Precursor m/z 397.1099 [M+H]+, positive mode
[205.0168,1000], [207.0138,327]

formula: C17H21ClN4O3S
precursor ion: C17H22ClN4O3S+
smiles: CCS(=O)(=O)NC1CCN(C(=O)c2cnn(-c3ccc(Cl)cc3)c2)CC1
instrument: Bruker timsTOF Pro 2
collision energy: 40 eV
ccs: 195.3
